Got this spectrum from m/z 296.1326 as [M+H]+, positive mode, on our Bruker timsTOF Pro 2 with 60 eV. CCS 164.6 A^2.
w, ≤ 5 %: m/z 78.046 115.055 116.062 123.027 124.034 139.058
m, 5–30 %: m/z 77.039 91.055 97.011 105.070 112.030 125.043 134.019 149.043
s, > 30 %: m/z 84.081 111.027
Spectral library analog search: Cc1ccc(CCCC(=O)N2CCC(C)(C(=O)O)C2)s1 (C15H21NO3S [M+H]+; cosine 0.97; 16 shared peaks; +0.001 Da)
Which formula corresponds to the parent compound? C15H21NO3S
Assigned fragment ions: 149.043 C9H9S+, 134.019 C8H6S+, 125.043 C7H9S+, 111.027 C6H7S+, 97.011 C5H5S+, 84.081 C5H10N+, 78.046 C6H6+, 77.039 C6H5+
What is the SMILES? Cc1ccc(CCCC(=O)N2CCCCC2C(=O)O)s1
Known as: (2R)-1-[4-(5-methylthiophen-2-yl)butanoyl]piperidine-2-carboxylic acid
